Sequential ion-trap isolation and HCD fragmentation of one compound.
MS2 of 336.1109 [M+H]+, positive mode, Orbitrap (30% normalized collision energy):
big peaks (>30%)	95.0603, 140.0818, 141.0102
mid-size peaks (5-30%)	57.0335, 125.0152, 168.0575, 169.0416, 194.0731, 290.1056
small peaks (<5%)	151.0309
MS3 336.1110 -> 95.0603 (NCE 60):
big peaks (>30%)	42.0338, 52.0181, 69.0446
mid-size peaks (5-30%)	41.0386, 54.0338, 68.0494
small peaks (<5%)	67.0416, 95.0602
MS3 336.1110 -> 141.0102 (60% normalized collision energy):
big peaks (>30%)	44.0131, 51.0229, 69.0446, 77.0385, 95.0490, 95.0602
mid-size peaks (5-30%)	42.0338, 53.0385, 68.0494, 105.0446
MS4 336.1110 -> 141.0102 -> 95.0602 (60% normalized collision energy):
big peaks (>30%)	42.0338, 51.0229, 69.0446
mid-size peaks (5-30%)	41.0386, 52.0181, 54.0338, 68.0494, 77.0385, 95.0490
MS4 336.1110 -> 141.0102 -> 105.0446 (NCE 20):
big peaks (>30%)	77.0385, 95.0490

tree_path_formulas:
C16H19ClN3O3+ -(C11H12ClNO3)-> C5H7N2+
C16H19ClN3O3+ -(C9H13N3O2)-> C7H6ClO+
FORMULA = C16H18ClN3O3
SMILES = N(C(=O)C(C)n1cccn1)C(CC)(C(=O)O)c1ccc(Cl)cc1
NAME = 2-(4-chlorophenyl)-2-[2-(1H-pyrazol-1-yl)propanamido]butanoic acid
